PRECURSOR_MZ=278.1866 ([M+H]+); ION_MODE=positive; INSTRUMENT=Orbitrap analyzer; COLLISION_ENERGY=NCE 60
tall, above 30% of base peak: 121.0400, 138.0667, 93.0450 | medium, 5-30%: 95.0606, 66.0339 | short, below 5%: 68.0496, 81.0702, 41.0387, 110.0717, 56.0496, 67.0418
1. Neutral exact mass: 277.1790
2. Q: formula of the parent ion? C15H24N3O2+
3. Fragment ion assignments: 138.0667 C6H8N3O+; 121.0400 C6H5N2O+; 93.0450 C5H5N2+
4. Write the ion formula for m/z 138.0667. C6H8N3O+
5. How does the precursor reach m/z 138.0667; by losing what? C9H16O
6. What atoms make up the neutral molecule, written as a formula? C15H23N3O2
7. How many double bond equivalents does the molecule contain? 6
8. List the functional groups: amide, alcohol, long alkyl chain
9. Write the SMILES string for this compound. C1CCCCC(CO)(NC(=O)c2ccnnc2C)CC1
